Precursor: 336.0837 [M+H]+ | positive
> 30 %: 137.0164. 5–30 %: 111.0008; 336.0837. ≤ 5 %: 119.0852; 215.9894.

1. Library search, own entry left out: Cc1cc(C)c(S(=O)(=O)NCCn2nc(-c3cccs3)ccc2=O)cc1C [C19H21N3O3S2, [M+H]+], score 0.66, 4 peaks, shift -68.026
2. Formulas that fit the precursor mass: C15H17N3O2S2 (+0.6 ppm), C9H23Cl2N5S2 (-2.3 ppm), C10H17F4N3OS2 (+4.5 ppm); 44 CHNOPSFCl formulas within 5 ppm
3. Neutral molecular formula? C15H17N3O2S2
4. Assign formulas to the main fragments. 137.0164 C6H5N2S+
5. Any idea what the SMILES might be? Cc1cc(C)c(S(=O)(=O)NCc2cn3ccsc3n2)c(C)c1
6. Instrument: Orbitrap ID-X
7. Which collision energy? merged NCE 20/30/60
